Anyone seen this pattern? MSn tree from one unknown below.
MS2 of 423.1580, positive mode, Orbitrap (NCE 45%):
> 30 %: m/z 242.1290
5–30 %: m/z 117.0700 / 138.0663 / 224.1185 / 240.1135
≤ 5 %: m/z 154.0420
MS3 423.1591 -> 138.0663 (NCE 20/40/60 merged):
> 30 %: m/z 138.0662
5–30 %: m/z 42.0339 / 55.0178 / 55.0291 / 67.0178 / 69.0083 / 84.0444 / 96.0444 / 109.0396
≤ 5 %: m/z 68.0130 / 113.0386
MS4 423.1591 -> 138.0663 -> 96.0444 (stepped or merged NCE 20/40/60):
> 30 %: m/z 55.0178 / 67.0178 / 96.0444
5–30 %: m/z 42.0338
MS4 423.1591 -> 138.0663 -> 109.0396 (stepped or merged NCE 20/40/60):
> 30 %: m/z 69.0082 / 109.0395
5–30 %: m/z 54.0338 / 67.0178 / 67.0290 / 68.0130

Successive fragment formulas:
C23H24ClN4O2+ -(C17H16ClNO)-> C6H8N3O+ -(CH2N2)-> C5H6NO+
C23H24ClN4O2+ -(C17H16ClNO)-> C6H8N3O+ -(CH3N)-> C5H5N2O+
Q: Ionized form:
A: [M+H]+
Q: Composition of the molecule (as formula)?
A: C23H23ClN4O2
Q: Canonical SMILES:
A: Cc1ccc(NC(=O)COc2cc(C)nc(N3CCc4ccccc4C3)n2)c(Cl)c1
